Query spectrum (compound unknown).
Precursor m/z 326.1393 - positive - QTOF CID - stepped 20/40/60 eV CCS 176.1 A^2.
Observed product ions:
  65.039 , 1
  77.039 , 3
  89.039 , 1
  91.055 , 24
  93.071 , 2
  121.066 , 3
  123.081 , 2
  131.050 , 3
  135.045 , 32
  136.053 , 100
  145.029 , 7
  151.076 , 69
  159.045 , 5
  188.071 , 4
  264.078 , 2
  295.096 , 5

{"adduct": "[M+H]+", "formula": "C19H19NO4", "groups": "amide; methoxy; benzene ring; furan", "smiles": "COc1cccc(CN(C)C(=O)c2cc3ccccc3o2)c1OC"}
